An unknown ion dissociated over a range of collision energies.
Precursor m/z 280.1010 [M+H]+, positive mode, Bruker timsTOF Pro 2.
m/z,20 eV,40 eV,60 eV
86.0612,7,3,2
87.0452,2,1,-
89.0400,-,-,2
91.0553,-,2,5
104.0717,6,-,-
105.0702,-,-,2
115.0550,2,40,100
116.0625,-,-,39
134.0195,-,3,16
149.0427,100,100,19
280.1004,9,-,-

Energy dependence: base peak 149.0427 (C9H9S+) at low CE -> 115.0550 (C9H7+) at high CE.
- Proposed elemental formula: C14H17NO3S
- Assigned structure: O=C(O)CCCNC(=O)C1SCCc2ccccc21
